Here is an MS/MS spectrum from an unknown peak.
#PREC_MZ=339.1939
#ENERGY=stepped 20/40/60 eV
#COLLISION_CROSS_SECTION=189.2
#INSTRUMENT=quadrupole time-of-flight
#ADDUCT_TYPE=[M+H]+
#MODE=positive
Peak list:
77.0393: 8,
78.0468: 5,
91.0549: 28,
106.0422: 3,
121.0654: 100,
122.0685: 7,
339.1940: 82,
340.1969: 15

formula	C18H22N6O
smiles	COc1cccc(CN2CCN(c3ccc4nncn4n3)C(C)C2)c1
